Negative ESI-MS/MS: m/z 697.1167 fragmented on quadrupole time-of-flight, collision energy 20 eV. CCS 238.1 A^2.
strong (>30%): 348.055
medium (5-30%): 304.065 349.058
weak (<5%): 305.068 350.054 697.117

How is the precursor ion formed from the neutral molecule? [2M-H]-. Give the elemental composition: C16H15NO6S. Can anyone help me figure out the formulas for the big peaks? 348.055 C16H14NO6S-, 304.065 C15H14NO4S-. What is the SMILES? O=C(O)Cc1cccc(NS(=O)(=O)c2cccc3c2OCCO3)c1.
